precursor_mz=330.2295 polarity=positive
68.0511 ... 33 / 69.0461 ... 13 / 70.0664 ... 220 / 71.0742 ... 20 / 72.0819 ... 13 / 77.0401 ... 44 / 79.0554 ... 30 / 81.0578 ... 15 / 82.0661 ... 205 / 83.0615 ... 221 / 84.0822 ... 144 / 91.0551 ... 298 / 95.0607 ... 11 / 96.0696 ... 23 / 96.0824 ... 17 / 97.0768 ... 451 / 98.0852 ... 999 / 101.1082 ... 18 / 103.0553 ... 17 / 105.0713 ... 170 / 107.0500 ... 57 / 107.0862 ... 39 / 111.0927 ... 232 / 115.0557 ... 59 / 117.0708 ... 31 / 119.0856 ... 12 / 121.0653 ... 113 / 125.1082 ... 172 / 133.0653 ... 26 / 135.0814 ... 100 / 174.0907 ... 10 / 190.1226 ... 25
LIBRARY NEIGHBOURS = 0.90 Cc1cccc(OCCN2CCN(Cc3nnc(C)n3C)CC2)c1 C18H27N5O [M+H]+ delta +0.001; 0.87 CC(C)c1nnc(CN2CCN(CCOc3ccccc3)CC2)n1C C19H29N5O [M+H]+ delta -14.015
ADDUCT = [M+H]+
CANDIDATE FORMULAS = C10H29ClFN9 (+1.1 ppm), C18H27N5O (+2.0 ppm), C13H27F4N5 (+6.0 ppm); 10 CHNOPSFCl formulas within 10 ppm
FORMULA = C18H27N5O
NAME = 1-[(4,5-dimethyl-4H-1,2,4-triazol-3-yl)methyl]-4-[2-(2-methylphenoxy)ethyl]piperazine
SMILES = Cc1ccccc1OCCN1CCN(Cc2nnc(C)n2C)CC1
INSTRUMENT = Bruker timsTOF Pro 2
COLLISION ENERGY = 60 eV
CCS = 180.1
